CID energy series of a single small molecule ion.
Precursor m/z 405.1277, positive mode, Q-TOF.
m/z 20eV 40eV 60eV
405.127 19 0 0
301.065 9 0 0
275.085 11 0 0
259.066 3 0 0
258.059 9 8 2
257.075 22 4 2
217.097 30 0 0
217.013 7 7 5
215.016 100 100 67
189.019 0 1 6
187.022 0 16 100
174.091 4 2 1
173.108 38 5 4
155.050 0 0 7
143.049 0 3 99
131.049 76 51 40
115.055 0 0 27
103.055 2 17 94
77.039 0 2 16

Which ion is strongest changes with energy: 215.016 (C12H7O2S+) at the low end, 187.022 (C11H7OS+) at the high end.
ADDUCT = [M+H]+
FRAGMENTS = 275.085 C14H15N2O2S+, 257.075 C14H13N2OS+, 217.097 C12H13N2O2+, 215.016 C12H7O2S+, 187.022 C11H7OS+, 173.108 C11H13N2+, 143.049 C10H7O+, 131.049 C9H7O+
FORMULA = C23H20N2O3S
SMILES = c12cc(C(=O)N3CCNC(=O)CC3c3ccccc3)sc1-c1ccccc1OC2
